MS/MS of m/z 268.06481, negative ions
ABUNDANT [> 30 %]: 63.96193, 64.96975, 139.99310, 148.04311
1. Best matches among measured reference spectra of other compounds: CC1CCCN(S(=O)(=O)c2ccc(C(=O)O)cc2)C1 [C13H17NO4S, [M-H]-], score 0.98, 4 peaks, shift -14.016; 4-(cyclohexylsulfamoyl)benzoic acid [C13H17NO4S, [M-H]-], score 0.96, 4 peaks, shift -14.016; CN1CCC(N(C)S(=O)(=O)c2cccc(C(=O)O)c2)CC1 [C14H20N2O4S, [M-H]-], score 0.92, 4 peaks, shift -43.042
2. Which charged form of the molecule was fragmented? [M-H]-
3. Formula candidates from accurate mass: C12H15NO4S (-0.3 ppm), C10H17F2NOS2 (+0.5 ppm), C10H9F2N5O2 (-1.3 ppm), C13H8FN5O (+3.0 ppm), C13H16FNS2 (+4.7 ppm); 11 CHNOPSFCl formulas within 5 ppm
4. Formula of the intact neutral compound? C12H15NO4S
5. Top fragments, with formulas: 148.04311 C5H10NO2S-, 139.99310 C6H4O2S-, 64.96975 HO2S-, 63.96193 O2S-
6. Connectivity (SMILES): O=C(O)c1ccc(S(=O)(=O)N2CCCCC2)cc1
7. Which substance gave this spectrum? 4-(piperidine-1-sulfonyl)benzoic acid
8. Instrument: Orbitrap ID-X
9. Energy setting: 60% (normalized)
